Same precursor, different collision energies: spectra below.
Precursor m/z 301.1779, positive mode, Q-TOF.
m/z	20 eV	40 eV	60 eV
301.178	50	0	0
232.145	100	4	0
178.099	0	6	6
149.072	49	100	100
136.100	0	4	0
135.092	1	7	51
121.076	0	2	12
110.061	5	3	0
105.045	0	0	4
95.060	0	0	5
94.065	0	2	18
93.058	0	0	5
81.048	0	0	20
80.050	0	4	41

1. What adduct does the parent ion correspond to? [M+NH4]+
2. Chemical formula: C15H17N5O
3. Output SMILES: Cn1ccnc1C1OCCC1CNc1cnccc1C#N
